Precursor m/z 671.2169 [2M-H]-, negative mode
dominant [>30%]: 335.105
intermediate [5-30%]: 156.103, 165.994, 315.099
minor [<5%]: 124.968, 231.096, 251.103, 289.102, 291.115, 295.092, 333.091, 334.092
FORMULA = C14H19F3N2O2S
SMILES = FC(F)(F)c1nc(C)sc1CN1C(C)CCC(C(=O)O)C1C
INSTRUMENT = Bruker timsTOF Pro 2
COLLISION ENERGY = 40 eV
CCS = 242.1
